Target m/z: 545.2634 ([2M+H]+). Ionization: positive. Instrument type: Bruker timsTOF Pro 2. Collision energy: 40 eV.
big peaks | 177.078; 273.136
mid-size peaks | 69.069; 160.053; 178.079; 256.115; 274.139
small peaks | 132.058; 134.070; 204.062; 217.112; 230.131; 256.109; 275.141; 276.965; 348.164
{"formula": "C14H16N4O2", "fragments": "273.136 C14H17N4O2+; 177.078 C8H9N4O+; 69.069 C5H9+", "groups": "urea, benzene ring", "smiles": "CC(c1nc(-c2ccc(NC(N)=O)cc2)no1)C1CC1", "name": "{4-[5-(1-cyclopropylethyl)-1,2,4-oxadiazol-3-yl]phenyl}urea"}
